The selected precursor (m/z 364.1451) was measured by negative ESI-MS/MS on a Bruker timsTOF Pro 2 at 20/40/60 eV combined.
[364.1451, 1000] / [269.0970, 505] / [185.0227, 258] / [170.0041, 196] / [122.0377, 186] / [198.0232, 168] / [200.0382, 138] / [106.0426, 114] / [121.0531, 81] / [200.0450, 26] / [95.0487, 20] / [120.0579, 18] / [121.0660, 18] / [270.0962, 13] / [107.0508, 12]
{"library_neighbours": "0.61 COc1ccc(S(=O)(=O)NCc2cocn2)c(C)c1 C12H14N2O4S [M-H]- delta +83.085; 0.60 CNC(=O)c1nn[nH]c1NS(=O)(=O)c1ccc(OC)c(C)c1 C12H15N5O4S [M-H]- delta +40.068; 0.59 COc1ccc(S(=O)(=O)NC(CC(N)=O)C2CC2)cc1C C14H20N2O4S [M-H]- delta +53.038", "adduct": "[M-H]-", "formula": "C16H23N5O3S", "fragments": "269.0970 C12H17N2O3S-; 200.0382 C8H10NO3S-; 198.0232 C8H8NO3S-", "groups": "methoxy, tertiary amine, sulfonamide, benzene ring, piperazine", "smiles": "COc1ccc(S(=O)(=O)N2CCN(Cc3n[nH]c(C)n3)CC2)cc1C"}
